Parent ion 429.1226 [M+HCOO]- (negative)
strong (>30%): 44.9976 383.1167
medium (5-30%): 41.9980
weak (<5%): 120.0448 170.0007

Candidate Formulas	C21H21ClN2O3 (+0.9 ppm), C15H25FO8S (-2.7 ppm), C13H19F3N4O6 (-3.3 ppm), C17H14F2N8O (-3.8 ppm); 67 CHNOPSFCl formulas within 5 ppm
Formula	C21H21ClN2O3
Diagnostic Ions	41.9980 = cyanate
Smiles	COc1cc(Cl)ccc1C(=O)N1CC2CC(NC(=O)c3ccccc3)C1C2
Instrument	Orbitrap ID-X
Collision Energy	merged NCE 15/20/60
